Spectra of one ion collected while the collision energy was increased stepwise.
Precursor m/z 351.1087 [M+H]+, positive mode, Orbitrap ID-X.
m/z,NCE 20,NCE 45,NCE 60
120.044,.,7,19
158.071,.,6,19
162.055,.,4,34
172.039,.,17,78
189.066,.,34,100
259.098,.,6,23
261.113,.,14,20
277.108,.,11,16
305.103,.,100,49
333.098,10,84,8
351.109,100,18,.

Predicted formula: C18H14N4O4
Inferred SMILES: O=C(O)c1ccc(Nc2ccnc(Nc3cccc(C(=O)O)c3)n2)cc1
